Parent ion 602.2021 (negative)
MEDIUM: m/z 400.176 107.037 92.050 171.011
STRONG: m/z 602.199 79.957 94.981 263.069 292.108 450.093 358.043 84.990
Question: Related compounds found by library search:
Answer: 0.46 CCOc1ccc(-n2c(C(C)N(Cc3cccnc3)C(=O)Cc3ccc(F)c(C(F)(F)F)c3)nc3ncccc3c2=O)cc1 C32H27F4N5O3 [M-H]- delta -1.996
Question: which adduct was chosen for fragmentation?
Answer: [M-H]-
Question: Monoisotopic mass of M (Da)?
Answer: 603.2093
Question: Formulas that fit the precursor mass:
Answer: C32H28F3N5O4 (+0.1 ppm), C21H41F3NO11PS (+0.6 ppm), C31H33ClF3N3O4 (-3.0 ppm); 325 CHNOPSFCl formulas within 5 ppm
Question: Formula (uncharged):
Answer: C32H28F3N5O4
Question: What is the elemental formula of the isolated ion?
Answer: C32H27F3N5O4-
Question: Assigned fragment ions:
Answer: 292.108 C17H14N3O2-, 92.050 C6H6N-, 84.990 CF3O-
Question: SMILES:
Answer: CCOc1ccc(-n2c(C(C)N(Cc3cccnc3)C(=O)Cc3ccc(OC(F)(F)F)cc3)nc3ncccc3c2=O)cc1
Question: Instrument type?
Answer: Orbitrap ID-X, MSn scans merged into one pseudo-MS2
Question: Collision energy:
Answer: stepped or merged NCE 20/40/45/60
